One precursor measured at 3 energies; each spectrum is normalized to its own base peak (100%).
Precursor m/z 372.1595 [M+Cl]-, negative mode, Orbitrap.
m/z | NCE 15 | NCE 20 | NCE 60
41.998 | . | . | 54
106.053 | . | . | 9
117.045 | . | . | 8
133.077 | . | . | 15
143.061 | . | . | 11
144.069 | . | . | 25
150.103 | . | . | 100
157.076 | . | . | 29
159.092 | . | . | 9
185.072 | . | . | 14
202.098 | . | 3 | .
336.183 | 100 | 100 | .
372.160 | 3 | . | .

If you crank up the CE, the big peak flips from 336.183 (C19H22N5O-) to 150.103 (C8H12N3-).
Proposed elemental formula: C19H23N5O. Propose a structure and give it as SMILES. CCc1nc2ccccc2n1CC(=O)N1CCCCC1c1ncc[nH]1.
